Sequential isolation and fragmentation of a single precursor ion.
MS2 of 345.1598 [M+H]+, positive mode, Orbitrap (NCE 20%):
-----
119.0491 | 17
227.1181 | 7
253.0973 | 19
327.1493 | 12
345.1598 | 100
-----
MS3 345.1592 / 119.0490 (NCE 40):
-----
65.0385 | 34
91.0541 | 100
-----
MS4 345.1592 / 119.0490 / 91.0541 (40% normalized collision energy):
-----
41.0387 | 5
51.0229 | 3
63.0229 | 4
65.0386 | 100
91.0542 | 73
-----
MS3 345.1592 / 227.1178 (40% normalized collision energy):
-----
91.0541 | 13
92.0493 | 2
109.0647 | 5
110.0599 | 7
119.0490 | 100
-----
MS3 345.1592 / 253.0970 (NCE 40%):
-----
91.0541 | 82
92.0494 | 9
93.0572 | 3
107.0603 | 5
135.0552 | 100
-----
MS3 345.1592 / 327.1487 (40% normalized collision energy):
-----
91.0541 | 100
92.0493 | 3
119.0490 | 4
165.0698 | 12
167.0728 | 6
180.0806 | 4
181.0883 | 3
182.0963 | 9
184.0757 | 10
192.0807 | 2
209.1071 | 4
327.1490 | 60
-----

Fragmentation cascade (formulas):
C22H21N2O2+, minus C14H14N2O gives C8H7O+, minus CO gives C7H7+
C22H21N2O2+, minus C8H6O gives C14H15N2O+
C22H21N2O2+, minus C7H8 gives C15H13N2O2+
C22H21N2O2+, minus H2O gives C22H19N2O+
Q: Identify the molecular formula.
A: C22H20N2O2
Q: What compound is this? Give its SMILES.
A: Cc1ccccc1C(=O)Nc1cccc(NC(=O)Cc2ccccc2)c1
